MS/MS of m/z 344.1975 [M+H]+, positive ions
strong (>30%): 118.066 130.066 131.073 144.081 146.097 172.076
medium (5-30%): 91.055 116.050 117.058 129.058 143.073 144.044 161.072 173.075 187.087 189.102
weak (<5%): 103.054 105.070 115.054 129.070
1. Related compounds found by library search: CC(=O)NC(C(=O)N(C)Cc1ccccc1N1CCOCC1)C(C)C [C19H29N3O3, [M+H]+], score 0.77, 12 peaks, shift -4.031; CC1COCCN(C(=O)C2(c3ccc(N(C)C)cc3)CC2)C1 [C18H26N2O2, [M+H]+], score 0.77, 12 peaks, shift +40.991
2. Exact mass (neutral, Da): 343.1896
3. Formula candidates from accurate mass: C19H25N3O3 (+1.8 ppm), C9H26FN9O2S (-3.5 ppm), C10H30N7O2PS (-5.0 ppm), C24H25NO (-9.9 ppm); 40 CHNOPSFCl formulas within 10 ppm
4. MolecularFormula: C19H25N3O3
5. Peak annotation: 189.102 C11H13N2O+, 187.087 C11H11N2O+, 172.076 C11H10NO+, 146.097 C10H12N+, 144.081 C10H10N+, 131.073 C9H9N+, 130.066 C9H8N+, 118.066 C8H8N+
6. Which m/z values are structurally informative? 91.055 = benzyl/tropylium
7. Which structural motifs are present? amide, aniline nitrogen, benzene ring, morpholine
8. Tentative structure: NC(=O)c1cccc2c1CCCN2CC(=O)N1CCOCC1C1CC1
9. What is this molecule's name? 1-[2-(3-cyclopropylmorpholin-4-yl)-2-oxoethyl]-1,2,3,4-tetrahydroquinoline-5-carboxamide
10. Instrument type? Bruker timsTOF Pro 2
11. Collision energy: 60 eV
12. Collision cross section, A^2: 186.8
